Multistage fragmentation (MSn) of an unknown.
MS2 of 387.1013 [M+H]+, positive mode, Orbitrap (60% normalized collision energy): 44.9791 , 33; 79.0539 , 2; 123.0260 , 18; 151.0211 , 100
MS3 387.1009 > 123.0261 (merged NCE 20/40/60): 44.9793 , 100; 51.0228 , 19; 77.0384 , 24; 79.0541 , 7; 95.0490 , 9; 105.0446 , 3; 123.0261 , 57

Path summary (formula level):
C19H19N2O5S+ -(C12H12N2O5)-> C7H7S+
1. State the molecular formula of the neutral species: C19H18N2O5S
2. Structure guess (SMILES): CSc1ccccc1C(=O)NCC1CN(c2ccc3c(c2)OCO3)C(=O)O1
